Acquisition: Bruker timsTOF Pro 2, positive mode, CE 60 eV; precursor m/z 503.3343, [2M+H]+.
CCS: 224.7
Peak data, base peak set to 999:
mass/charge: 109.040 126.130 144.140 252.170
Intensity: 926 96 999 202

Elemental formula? C13H21N3O2. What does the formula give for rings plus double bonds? 5. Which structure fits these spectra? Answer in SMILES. Cc1[nH]ncc1C(=O)N1CCC(CO)(C(C)C)C1.
